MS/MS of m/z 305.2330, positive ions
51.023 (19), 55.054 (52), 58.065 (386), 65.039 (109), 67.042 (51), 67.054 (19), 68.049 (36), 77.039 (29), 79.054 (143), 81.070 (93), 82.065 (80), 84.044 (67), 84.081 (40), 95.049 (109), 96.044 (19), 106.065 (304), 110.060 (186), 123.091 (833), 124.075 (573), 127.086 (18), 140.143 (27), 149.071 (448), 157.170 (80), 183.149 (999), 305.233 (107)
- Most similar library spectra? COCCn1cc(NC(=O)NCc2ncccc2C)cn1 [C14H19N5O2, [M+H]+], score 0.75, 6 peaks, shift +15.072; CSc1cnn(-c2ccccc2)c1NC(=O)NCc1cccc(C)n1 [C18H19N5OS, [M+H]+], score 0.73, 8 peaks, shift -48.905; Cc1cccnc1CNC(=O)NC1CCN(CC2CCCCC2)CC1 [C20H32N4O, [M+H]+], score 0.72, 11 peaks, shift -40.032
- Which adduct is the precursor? [M+H]+
- Monoisotopic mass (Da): 304.2263
- Predicted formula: C17H28N4O
- Which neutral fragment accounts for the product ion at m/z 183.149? C7H10N2
- Annotated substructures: secondary amine; urea; pyridine; piperidine
- Deduced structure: Cc1cccnc1CNC(=O)NC1CC(C)(C)NC(C)(C)C1
- Instrument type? Orbitrap ID-X, MSn scans merged into one pseudo-MS2
- Collision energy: NCE 20/30/40/60 merged
